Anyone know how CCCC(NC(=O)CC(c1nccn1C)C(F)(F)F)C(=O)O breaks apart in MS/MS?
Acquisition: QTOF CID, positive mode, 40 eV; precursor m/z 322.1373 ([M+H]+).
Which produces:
> 205.0592:100 C8H8F3N2O+
> 163.0482:32 C6H6F3N2+
> 157.0578:12
> 177.0639:12 C7H8F3N2+
> 185.0526:5 C8H7F2N2O+
> 137.0516:3
CCS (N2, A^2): 169.6
